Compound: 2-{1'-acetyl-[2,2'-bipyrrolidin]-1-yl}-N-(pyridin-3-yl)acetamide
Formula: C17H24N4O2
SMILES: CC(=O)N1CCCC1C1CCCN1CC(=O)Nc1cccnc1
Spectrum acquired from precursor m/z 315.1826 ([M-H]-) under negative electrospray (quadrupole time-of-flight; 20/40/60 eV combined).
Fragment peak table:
93.0462 22 C5H5N2-
133.0403 32 C7H5N2O-
273.1723 100 C15H21N4O-
315.1827 96 C17H23N4O2-
